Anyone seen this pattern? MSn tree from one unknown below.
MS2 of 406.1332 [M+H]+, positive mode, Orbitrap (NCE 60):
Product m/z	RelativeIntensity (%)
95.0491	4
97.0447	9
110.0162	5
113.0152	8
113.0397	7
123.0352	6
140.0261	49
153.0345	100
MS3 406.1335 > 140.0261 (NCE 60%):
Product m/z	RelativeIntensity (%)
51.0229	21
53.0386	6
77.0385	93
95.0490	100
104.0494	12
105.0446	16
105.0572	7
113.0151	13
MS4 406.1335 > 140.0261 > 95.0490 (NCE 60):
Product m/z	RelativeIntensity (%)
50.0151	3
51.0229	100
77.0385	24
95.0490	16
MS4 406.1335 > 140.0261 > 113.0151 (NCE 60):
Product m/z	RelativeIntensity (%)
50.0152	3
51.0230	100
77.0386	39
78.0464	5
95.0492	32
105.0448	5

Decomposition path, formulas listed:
C20H22ClFN3O3+ -(C13H15FN2O3)-> C7H7ClN+ -(CHN)-> C6H6Cl+
1. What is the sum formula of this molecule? C20H21ClFN3O3
2. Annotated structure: COc1ccc(F)cc1C(=O)N1CCN(C(C(N)=O)c2ccc(Cl)cc2)CC1
